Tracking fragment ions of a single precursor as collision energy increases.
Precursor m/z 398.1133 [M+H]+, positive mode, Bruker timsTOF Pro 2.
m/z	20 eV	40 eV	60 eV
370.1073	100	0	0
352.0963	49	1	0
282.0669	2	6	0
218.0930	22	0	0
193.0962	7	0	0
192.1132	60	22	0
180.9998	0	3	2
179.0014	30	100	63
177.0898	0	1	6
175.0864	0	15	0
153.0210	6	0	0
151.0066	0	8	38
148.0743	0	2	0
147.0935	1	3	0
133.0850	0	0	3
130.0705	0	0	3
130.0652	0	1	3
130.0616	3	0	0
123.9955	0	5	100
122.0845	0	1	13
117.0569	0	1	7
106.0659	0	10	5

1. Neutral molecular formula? C18H16ClN7O2
2. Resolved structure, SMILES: Cc1c(NC(=O)c2ccc(-n3cnnn3)cc2Cl)cccc1N1CCNC1=O
